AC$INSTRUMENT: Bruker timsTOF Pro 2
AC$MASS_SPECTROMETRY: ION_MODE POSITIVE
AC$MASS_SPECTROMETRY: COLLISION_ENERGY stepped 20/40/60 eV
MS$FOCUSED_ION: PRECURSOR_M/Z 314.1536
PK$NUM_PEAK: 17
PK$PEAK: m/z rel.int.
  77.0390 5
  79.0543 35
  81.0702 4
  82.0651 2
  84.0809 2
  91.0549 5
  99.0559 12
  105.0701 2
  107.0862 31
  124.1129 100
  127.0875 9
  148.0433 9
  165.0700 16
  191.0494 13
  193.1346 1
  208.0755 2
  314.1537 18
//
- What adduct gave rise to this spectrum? [M+H]+
- State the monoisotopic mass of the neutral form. 313.1460
- PRECURSOR_FORMULA: C14H24N3O3S+
- Key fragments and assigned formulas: 148.0433 C5H10NO2S+, 127.0875 C6H11N2O+, 124.1129 C8H14N+, 107.0862 C8H11+, 99.0559 C4H7N2O+, 91.0549 C7H7+, 79.0543 C6H7+, 77.0390 C6H5+
- What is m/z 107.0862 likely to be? C8H11+
- The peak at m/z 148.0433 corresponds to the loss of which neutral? C9H14N2O
- Formula: C14H23N3O3S
- Note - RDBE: 5
- What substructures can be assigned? sulfonamide; urea
- Output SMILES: O=C(NCCN1CCCS1(=O)=O)NC1C2C3CCC(C3)C12
- Compound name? 1-[2-(1,1-dioxo-1lambda6,2-thiazolidin-2-yl)ethyl]-3-{tricyclo[3.2.1.0,2,4]octan-3-yl}urea
